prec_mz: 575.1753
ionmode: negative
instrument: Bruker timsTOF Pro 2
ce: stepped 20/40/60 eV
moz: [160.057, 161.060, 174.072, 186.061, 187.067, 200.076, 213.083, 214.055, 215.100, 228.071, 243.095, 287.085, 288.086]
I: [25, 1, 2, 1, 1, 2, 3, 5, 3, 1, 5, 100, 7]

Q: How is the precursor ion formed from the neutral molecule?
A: [2M-H]-
Q: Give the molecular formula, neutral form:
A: C15H13FN2O3
Q: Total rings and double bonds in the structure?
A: 10
Q: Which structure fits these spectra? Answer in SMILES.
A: Cc1cc(C(=O)NC2(C(=O)O)CC2)c2ccc(F)cc2n1
